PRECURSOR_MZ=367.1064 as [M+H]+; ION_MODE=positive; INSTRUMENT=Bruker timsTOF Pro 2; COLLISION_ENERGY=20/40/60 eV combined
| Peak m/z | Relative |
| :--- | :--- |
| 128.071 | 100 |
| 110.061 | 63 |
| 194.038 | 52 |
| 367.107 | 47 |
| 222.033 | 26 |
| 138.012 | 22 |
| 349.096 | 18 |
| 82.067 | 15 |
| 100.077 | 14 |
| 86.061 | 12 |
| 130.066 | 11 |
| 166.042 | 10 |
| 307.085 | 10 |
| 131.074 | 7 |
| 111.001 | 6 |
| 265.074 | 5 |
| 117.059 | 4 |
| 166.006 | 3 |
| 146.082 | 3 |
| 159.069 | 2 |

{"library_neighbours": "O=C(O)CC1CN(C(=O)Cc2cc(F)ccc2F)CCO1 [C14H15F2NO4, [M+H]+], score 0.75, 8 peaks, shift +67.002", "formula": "C17H19ClN2O5", "fragments": "194.038 C10H9ClNO+, 128.071 C6H10NO2+, 110.061 C6H8NO+", "diagnostic_ions": "100.077 = methylene-morpholinium", "smiles": "O=C(O)CC1CN(C(=O)C2CCN(c3ccc(Cl)cc3)C2=O)CCO1"}
